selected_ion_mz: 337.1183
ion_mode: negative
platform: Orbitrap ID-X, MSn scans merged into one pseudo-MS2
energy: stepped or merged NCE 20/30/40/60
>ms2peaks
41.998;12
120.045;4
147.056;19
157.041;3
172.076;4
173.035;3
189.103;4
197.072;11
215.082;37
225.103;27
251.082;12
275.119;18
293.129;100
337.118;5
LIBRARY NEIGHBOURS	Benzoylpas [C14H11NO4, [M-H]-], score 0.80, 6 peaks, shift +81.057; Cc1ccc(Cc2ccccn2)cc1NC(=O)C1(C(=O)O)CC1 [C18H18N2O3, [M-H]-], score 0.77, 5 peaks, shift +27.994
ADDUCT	[M-H]-
FORMULA	C19H18N2O4
FRAGMENTS	293.129 C18H17N2O2-, 225.103 C14H13N2O-, 215.082 C12H11N2O2-
SMILES	Cc1ccc(NC(=O)c2ccccc2C(=O)O)cc1NC(=O)C1CC1
